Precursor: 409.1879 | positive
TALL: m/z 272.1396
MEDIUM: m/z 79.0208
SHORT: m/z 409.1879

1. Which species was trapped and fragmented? [M+H]+
2. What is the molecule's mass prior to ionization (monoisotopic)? 408.1798
3. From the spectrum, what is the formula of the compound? C22H24N4O4
4. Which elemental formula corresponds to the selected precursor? C22H25N4O4+
5. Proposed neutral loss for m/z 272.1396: C7H7NO2
6. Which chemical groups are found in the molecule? carboxylic acid; aniline nitrogen; benzene ring; pyridine; morpholine; pyrimidine
7. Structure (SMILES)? Cc1cc(C(C)Nc2ccccc2C(=O)O)c2nc(N3CCOCC3)cc(=O)n2c1
8. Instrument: Orbitrap ID-X
9. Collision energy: NCE 15%
